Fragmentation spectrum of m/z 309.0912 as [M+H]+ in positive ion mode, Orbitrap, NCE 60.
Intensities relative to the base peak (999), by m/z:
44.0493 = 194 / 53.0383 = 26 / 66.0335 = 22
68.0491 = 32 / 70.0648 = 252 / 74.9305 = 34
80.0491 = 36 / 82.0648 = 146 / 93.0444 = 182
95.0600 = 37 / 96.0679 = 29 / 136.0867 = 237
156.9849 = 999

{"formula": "C14H14ClFN4O", "smiles": "CN(C)c1ccnc(CNC(=O)c2c(F)cccc2Cl)n1"}
